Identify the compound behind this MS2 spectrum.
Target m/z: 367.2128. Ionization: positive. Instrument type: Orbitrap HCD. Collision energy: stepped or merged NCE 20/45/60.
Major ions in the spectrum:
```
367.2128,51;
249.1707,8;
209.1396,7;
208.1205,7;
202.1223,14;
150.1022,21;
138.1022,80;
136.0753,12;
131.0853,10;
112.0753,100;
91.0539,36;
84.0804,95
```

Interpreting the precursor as [M+H]+ gives M = 367.2128 - 1.0073, i.e. 366.2055 Da.
Got 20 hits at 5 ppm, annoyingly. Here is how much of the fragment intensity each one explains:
C21H26N4O2 -0.1 ppm, 100%
C12H28FN8O2P -0.4 ppm, 97%
C11H24F2N10O2 +0.9 ppm, 97%
C18H27FN4O3 -3.3 ppm, 100%
C14H23FN10O +4.1 ppm, 98%
Equal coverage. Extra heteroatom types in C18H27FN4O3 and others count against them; C21H26N4O2 stands (-0.1 ppm, RDBE 11).
Given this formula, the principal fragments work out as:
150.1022 C8H12N3+, loss of C13H15NO2
138.1022 C7H12N3+, loss of C14H15NO2
112.0753 C6H10NO+, loss of C15H17N3O
91.0539 C7H7+, loss of C14H20N4O2; benzyl/tropylium
84.0804 C5H10N+, loss of C16H17N3O2; tetrahydropyridinium (piperidine type)
Substructures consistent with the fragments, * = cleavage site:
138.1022 *Nc1c2c(nn1C)CCC2
91.0539 *Cc1ccccc1
84.0804 *C1CCCN(*)C1
What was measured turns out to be Cn1nc2c(c1NC(=O)C1CCCN(C(=O)Cc3ccccc3)C1)CCC2, i.e. C21H26N4O2.
Record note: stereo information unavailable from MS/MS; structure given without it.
